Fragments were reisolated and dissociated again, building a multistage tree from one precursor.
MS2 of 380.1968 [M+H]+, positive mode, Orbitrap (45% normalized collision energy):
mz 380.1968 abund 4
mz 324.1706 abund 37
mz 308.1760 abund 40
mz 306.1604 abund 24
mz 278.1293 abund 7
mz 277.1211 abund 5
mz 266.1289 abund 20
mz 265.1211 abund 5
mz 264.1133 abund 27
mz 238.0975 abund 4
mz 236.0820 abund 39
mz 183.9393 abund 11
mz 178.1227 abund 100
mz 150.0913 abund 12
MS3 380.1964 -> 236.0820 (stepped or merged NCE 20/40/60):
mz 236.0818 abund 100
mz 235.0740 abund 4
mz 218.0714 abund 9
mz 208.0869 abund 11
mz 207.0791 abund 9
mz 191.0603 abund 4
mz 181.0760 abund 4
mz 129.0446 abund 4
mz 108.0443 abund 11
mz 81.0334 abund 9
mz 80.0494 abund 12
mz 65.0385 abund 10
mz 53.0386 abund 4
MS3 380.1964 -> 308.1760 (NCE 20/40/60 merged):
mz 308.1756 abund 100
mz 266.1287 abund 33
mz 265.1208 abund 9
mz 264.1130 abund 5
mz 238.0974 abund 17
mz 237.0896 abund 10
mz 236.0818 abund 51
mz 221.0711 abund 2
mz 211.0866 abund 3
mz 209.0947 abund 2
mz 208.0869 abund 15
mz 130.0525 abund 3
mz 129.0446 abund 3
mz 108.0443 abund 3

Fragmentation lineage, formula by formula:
C22H26N3O3+ -(C3H4O2)-> C19H22N3O+
{"formula": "C22H25N3O3", "smiles": "CCCN(c1ccc(OCC)cc1)c1nc(C(=O)OCC)nc2ccccc12", "name": "ethyl 4-[(4-ethoxyphenyl)(propyl)amino]quinazoline-2-carboxylate"}
